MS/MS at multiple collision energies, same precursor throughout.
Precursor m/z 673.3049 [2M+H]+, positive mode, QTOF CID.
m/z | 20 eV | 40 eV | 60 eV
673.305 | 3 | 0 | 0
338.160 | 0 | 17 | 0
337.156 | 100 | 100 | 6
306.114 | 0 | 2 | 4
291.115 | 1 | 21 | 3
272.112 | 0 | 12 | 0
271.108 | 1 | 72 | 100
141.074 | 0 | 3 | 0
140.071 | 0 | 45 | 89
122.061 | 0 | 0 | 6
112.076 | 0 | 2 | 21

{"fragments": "337.156 C17H22FN2O4+, 140.071 C7H10NO2+, 112.076 C6H10NO+", "formula": "C17H21FN2O4", "smiles": "CCOC(=O)c1cc(NC(=O)C2CCN(C)C(=O)C2)c(F)cc1C"}
